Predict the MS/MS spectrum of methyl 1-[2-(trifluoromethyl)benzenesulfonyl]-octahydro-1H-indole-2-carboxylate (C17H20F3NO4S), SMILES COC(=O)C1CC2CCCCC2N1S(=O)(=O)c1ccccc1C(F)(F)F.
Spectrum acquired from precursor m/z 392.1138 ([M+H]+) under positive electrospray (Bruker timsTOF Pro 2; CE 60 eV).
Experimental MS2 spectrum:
• [77.0394,7%]
• [79.0550,35%]
• [80.0524,7%]
• [81.0706,17%]
• [91.0550,9%]
• [107.0860,10%]
• [124.1127,10%]
• [145.0264,100%]
CCS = 173.0
